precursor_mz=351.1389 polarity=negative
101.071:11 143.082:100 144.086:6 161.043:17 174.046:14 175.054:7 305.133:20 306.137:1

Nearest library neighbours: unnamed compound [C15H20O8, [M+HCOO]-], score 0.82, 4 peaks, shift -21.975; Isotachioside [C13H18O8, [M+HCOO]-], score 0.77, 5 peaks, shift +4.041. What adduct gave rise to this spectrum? [M+HCOO]-. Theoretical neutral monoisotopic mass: 306.1402. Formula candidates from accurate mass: C9H22N8S2 (-0.6 ppm), C16H22N2O2S (+1.6 ppm), C16H19FN2O3 (+8.9 ppm), C13H24Cl2N4 (+9.5 ppm); 33 CHNOPSFCl formulas within 10 ppm. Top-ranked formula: C16H22N2O2S. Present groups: amide, thioether, benzene ring. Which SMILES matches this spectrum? CC(=O)NCCNC(=O)CSC1CCCc2ccccc21. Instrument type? Bruker timsTOF Pro 2. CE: 20 eV. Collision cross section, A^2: 194.2.
